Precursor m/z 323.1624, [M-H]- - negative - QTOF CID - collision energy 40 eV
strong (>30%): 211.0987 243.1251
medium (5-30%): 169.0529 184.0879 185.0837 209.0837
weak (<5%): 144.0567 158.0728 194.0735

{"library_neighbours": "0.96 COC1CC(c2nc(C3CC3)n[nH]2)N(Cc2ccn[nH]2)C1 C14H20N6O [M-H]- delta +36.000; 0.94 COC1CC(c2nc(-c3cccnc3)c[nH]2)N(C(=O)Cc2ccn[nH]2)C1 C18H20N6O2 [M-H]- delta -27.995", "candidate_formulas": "C13H25FN2O6 (0.0 ppm), C17H20N6O (-0.6 ppm), C15H29ClO5 (-2.1 ppm), C21H24O3 (-8.8 ppm), C12H26FN4O3P (-9.2 ppm); 34 CHNOPSFCl formulas within 10 ppm", "formula": "C17H20N6O", "smiles": "COC1CC(c2nc(-c3cccnc3)c[nH]2)N(Cc2ccn[nH]2)C1"}
